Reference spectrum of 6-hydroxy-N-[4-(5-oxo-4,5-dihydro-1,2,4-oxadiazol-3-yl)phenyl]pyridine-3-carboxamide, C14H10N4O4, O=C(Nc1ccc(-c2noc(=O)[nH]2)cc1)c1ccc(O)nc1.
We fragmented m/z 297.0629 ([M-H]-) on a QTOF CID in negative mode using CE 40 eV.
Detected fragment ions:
{mass 131.049, rel 100; mass 94.030, rel 54, annotation C5H4NO-; mass 158.035, rel 14, annotation C8H4N3O-; mass 253.071, rel 10; mass 254.058, rel 9; mass 133.040, rel 7, annotation C7H5N2O-; mass 93.022, rel 5; mass 211.052, rel 3, annotation C12H7N2O2-}
Collision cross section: 174.8
